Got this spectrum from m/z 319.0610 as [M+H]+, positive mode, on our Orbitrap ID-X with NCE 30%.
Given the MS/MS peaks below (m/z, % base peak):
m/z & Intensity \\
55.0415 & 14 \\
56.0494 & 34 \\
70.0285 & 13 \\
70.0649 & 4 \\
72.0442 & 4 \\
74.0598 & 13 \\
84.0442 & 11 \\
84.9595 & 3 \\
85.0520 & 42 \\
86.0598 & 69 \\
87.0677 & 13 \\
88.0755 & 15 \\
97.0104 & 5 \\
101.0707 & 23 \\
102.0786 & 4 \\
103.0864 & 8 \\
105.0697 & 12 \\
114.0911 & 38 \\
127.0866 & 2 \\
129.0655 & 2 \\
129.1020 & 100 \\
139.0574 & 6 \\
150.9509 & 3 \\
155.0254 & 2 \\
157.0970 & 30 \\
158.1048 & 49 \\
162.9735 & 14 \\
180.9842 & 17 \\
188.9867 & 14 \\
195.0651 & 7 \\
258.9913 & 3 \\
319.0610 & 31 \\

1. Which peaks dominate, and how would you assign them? 158.1048 C7H14N2O2+; 129.1020 C6H13N2O+; 86.0598 C4H8NO+; 85.0520 C4H7NO+; 56.0494 C3H6N+
2. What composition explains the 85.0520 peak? C4H7NO+
3. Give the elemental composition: C13H16Cl2N2O3
4. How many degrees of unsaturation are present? 6
5. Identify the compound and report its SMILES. CC(Oc1ccc(Cl)cc1Cl)C(=O)NN1CCOCC1
